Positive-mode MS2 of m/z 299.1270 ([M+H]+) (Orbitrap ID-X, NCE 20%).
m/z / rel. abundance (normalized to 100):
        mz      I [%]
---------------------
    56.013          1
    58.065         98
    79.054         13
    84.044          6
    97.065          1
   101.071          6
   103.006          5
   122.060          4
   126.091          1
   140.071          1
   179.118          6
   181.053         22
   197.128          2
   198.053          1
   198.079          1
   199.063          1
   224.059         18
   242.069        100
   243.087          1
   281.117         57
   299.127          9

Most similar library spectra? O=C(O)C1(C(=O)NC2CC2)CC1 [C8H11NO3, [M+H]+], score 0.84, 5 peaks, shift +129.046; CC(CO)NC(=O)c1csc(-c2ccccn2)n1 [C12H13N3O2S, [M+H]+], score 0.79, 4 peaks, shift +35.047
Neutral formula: C13H19ClN4O2
What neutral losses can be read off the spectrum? H2O (water) to 281.117
Can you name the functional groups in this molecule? alcohol; urea; pyrazole; aryl chloride
Translate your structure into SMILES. O=C(NC1CC(Cn2cc(Cl)cn2)CC1O)N1CCC1
